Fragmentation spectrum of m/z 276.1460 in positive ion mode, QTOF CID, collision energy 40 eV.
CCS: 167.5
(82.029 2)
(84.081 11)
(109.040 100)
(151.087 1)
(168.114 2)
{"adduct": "[M+H]+", "neutral_mass": "275.1382", "formula": "C13H17N5O2", "fragments": "109.040 C5H5N2O+, 84.081 C5H10N+", "name": "5-methyl-N-[(1S,2R)-2-(1H-pyrazol-4-yloxy)cyclopentyl]-1H-pyrazole-4-carboxamide", "smiles": "Cc1[nH]ncc1C(=O)NC1CCCC1Oc1cn[nH]c1"}
